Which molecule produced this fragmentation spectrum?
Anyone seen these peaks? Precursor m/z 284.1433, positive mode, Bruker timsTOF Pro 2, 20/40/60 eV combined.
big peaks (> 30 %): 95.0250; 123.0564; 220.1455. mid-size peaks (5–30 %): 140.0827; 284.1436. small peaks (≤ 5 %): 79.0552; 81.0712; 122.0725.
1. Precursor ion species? [M+H]+
2. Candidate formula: C13H21N3O2S
3. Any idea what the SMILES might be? CCn1ccc(C(=O)NC2CCCC(S(C)=O)C2)n1
4. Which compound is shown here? 1-ethyl-N-(3-methanesulfinylcyclohexyl)-1H-pyrazole-3-carboxamide
